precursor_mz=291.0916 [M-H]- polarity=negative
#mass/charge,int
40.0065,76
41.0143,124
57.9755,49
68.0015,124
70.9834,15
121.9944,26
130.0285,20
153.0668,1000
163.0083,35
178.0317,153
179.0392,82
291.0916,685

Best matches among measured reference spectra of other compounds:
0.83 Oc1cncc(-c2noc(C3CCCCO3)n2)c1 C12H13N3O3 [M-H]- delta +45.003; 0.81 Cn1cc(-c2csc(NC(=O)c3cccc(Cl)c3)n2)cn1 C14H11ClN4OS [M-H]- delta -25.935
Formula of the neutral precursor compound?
C13H16N4O2S
Annotate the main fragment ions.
179.0392 C7H7N4S-, 178.0317 C7H6N4S-, 163.0083 C6H3N4S-
SMILES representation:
Cn1cc(-c2csc(NC(=O)C3CCOCC3)n2)cn1
Which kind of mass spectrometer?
Orbitrap ID-X, MSn scans merged into one pseudo-MS2
Energy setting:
merged NCE 20/40/45/60
